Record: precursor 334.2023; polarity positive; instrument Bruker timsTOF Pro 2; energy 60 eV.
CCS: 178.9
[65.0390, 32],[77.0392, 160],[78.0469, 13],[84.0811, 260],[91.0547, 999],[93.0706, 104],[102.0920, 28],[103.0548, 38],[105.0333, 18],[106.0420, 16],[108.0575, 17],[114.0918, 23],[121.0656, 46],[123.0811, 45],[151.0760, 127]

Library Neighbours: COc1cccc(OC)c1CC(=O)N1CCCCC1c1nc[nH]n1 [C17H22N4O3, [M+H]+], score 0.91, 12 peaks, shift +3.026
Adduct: [M+H]+
Formula: C19H27NO4
Diagnostic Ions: 91.0547 = benzyl/tropylium, 84.0811 = tetrahydropyridinium (piperidine type), 77.0392 = phenyl
Smiles: COc1cccc(OC)c1CC(=O)N1CCCC(OCC2CC2)C1
